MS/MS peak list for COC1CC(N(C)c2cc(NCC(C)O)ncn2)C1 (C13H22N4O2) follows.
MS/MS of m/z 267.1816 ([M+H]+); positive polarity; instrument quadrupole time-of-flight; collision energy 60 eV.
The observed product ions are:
80.0372 (9), 80.0498 (19), 81.0452 (100), 85.0650 (8), 93.0455 (10), 95.0607 (20), 106.0654 (38), 107.0611 (31), 110.0713 (19), 121.0763 (59), 122.0715 (24), 123.0914 (11), 134.0716 (21), 135.0661 (9), 149.0827 (46), 150.1029 (28), 161.0823 (13), 175.0987 (16)
Ion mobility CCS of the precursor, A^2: 166.8
